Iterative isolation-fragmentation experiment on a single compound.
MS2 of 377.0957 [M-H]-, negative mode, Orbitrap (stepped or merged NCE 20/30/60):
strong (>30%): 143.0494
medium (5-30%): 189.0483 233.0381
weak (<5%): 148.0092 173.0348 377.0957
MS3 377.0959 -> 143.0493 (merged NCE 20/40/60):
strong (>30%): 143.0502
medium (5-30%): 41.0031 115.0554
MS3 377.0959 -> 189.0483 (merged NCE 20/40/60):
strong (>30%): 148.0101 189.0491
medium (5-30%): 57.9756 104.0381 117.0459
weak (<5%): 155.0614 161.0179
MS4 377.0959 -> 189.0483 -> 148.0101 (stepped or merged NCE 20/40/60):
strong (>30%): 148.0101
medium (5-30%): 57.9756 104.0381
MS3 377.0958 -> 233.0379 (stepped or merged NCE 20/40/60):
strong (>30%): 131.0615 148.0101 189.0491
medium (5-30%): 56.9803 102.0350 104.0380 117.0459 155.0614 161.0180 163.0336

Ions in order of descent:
C21H17N2O3S- -(C11H8O3)-> C10H9N2S- -(C3H5)-> C7H4N2S-
C21H17N2O3S- -(C10H8O)-> C11H9N2O2S-
1. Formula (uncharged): C21H18N2O3S
2. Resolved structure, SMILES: O=C(O)Cn1c(SCCOc2cccc3ccccc23)nc2ccccc21
